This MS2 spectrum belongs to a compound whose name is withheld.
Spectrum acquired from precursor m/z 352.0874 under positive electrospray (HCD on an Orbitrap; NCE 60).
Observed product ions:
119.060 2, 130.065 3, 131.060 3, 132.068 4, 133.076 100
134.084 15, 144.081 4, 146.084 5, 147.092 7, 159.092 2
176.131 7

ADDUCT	[M+H]+
NEUTRAL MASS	351.0808
PRECURSOR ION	C16H19ClN3O2S+
FRAGMENTS	176.131 C11H16N2+, 134.084 C8H10N2+, 133.076 C8H9N2+
FORMULA	C16H18ClN3O2S
RDBE	9
GROUPS	aniline nitrogen, sulfonamide, benzene ring, pyridine, aryl chloride
SMILES	CC1CN(C)c2ccccc2N(S(=O)(=O)c2cncc(Cl)c2)C1
